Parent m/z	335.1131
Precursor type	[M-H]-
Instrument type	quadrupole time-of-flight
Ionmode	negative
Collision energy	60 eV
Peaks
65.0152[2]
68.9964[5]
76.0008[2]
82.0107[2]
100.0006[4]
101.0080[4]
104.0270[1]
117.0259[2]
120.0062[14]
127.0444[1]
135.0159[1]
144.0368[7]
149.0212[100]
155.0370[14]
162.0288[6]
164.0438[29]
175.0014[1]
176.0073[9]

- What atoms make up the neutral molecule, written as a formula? C16H15F3N4O
- Which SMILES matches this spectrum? Cn1nc(C(F)(F)F)cc1NC(=O)Cc1cn(C)c2ccccc12
